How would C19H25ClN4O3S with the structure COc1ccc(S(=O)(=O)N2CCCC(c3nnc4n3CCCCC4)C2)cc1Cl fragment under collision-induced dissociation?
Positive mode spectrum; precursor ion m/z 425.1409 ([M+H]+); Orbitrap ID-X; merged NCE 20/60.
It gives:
High [>30%]: 138.102 164.118 425.141. Mid [5-30%]: 83.073 136.087 150.103 151.110 157.005 162.103 165.126 169.017 178.134 190.134 191.142 204.972 219.161. Low [<5%]: 68.049 96.055 176.118 177.126.
